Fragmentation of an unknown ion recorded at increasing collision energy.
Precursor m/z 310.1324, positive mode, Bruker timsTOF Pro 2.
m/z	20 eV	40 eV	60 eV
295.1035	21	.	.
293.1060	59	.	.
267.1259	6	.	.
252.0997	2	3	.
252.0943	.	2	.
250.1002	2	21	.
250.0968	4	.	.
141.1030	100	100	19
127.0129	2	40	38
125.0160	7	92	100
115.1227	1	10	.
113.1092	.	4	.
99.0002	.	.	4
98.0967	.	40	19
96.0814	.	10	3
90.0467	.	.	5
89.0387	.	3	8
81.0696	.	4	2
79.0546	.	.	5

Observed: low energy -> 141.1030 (C7H13N2O+) base peak; high energy -> 125.0160 (C7H6Cl+) base peak.
ADDUCT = [M+H]+
FRAGMENTS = 293.1060 C15H18ClN2O2+; 250.1002 C14H17ClNO+; 141.1030 C7H13N2O+; 125.0160 C7H6Cl+; 98.0967 C6H12N+
FORMULA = C15H20ClN3O2
SMILES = NC(=O)NCC1CCCCN1C(=O)Cc1ccccc1Cl
